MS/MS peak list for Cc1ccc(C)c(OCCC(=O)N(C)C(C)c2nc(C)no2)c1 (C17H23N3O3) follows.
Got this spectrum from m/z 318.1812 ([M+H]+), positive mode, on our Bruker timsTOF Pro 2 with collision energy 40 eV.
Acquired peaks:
83.0248 ... 11 C3H3N2O+
105.0705 ... 68 C8H9+
107.0858 ... 4 C8H11+
111.0558 ... 8 C5H7N2O+
123.0806 ... 5 C8H11O+
135.0812 ... 100 C9H11O+
177.0919 ... 15 C11H13O2+
196.1088 ... 12 C9H14N3O2+
